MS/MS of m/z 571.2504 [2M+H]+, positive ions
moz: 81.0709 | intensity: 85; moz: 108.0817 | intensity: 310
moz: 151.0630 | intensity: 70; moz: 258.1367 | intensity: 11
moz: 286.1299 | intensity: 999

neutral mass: 285.1226
formula: C14H15N5O2
fragments: 286.1299 C14H16N5O2+; 151.0630 C6H7N4O+; 108.0817 C7H10N+; 81.0709 C6H9+
groups: methoxy; nitrile
name: 1-[3-(5-methoxypyrazin-2-yl)-1,2,4-oxadiazol-5-yl]cyclohexane-1-carbonitrile
smiles: n1cc(-c2noc(C3(C#N)CCCCC3)n2)ncc1OC
instrument: Bruker timsTOF Pro 2
collision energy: 40 eV
ccs: 229.7
